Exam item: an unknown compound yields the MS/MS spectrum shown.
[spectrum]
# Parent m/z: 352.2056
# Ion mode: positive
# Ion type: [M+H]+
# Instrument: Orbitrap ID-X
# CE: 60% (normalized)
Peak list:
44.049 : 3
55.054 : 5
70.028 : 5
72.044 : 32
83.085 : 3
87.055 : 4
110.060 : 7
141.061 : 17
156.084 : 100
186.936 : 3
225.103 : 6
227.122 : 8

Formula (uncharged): C18H29N3O2S
Enter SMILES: C(=O)(NC1CCCCC1)N1CCOC(c2nc(C(C)(C)C)cs2)C1
